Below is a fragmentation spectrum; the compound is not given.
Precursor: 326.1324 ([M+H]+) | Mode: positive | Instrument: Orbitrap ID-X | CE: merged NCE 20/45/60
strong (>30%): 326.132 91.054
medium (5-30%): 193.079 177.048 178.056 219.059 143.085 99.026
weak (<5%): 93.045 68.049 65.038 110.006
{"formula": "C18H19N3OS", "smiles": "n1(-c2nc(C(C)C)c(C(=O)NCc3ccccc3)s2)cccc1", "name": "N-BENZYL-4-(PROPAN-2-YL)-2-(1H-PYRROL-1-YL)-1,3-THIAZOLE-5-CARBOXAMIDE"}
